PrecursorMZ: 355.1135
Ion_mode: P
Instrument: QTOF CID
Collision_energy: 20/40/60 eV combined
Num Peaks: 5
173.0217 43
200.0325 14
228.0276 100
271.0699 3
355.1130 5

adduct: [M+H]+
formula: C14H13F3N6O2
smiles: c1(C(=O)NC(C)c2nnnn2C)cc2ccc(OC(F)(F)F)cc2[nH]1
